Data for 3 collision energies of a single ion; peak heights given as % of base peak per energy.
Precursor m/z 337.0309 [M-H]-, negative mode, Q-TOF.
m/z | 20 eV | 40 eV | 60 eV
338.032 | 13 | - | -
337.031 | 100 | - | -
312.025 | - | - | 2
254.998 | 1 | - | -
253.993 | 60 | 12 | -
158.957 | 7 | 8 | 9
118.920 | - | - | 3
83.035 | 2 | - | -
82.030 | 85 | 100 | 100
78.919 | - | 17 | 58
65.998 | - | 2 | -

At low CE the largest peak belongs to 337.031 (C13H14BrN4O2-); by high CE, 82.030 (C4H4NO-) is largest.
Question: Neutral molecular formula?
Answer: C13H15BrN4O2
Question: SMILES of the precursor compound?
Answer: Cc1cc(C2CCCN2C(=O)c2[nH]nc(C)c2Br)no1
